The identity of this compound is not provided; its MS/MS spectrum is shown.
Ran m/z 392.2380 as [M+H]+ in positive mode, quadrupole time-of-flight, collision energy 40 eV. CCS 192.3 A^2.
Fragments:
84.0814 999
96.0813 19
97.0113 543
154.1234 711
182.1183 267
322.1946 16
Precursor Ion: C21H34N3O2S+
Fragments: 154.1234 C9H16NO+, 97.0113 C5H5S+, 84.0814 C5H10N+
Formula: C21H33N3O2S
Groups: amide; tertiary amine; piperidine; thiophene
Smiles: CC(C)C(=O)N1CCCCC1C(=O)NCC1CCCN(Cc2cccs2)C1
